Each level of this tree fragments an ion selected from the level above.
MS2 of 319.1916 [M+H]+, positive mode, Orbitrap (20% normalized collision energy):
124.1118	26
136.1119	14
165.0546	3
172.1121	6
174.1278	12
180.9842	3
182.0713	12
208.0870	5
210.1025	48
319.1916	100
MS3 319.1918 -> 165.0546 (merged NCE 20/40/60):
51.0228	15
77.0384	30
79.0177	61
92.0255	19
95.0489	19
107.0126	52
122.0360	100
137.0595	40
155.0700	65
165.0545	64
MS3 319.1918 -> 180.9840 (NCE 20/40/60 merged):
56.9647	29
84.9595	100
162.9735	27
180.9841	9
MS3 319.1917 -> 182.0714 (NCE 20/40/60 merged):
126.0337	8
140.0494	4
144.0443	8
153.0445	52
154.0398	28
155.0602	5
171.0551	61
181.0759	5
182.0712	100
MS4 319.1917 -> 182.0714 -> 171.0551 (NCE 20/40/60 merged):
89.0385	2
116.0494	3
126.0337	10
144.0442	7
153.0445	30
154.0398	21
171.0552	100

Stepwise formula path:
C20H23N4+ -(C9H15N)-> C11H8N3+
formula	C20H22N4
smiles	N#Cc1cc(N2CC(N3CC4CCCC4C3)C2)nc2ccccc12
